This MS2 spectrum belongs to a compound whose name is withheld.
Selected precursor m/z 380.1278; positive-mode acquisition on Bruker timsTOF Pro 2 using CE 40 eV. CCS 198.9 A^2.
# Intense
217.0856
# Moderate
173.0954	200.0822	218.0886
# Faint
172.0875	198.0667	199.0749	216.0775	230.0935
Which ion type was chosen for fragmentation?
[M+H]+
Which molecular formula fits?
C17H21N3O5S
Give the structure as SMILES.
Cn1cc(C(=O)O)c(-c2ccc(NS(=O)(=O)CC3CCCCO3)cc2)n1
